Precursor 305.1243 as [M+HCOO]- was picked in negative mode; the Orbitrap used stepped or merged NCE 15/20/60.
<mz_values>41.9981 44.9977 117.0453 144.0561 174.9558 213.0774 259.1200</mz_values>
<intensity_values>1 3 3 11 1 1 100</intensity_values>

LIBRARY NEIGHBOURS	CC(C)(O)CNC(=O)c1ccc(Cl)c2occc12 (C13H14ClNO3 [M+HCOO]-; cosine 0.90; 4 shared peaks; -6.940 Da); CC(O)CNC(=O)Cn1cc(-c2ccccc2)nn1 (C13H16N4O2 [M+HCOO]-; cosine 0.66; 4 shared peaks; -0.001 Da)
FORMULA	C13H16N4O2
PRECURSOR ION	C14H17N4O4-
NEUTRAL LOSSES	CH2O2 (formic acid from the adduct) to 259.1200
GROUPS	amide, alcohol, benzene ring, pyrimidine
SMILES	c1cc(C(=O)NC(CC)CO)cc2ncnc(N)c12
